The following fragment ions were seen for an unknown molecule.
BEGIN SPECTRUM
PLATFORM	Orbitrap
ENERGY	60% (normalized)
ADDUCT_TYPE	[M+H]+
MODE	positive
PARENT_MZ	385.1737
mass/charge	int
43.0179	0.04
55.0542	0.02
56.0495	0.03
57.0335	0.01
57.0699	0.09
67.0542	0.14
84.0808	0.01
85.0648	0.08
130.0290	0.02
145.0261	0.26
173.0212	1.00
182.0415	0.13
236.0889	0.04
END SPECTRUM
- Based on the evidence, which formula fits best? C19H23F3N2O3
- Translate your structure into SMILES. O=C(NC1CCN(C(=O)c2ccccc2C(F)(F)F)CC1)C1CCOCC1
